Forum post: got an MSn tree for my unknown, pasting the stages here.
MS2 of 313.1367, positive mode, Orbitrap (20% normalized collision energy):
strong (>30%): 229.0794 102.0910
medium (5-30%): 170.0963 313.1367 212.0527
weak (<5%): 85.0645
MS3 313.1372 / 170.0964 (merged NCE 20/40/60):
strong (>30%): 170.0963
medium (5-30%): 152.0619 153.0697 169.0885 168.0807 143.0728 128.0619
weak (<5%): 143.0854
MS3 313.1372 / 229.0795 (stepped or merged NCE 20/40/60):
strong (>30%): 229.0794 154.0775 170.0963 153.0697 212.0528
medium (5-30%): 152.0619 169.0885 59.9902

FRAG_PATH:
C18H21N2OS+, minus C6H9NOS gives C12H12N+
C18H21N2OS+, minus C5H8O gives C13H13N2S+
Question: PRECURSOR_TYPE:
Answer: [M+H]+
Question: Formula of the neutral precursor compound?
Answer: C18H20N2OS
Question: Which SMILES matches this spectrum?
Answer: CC(C)CC(=O)NC(=S)Nc1ccc2c3c(cccc13)CC2
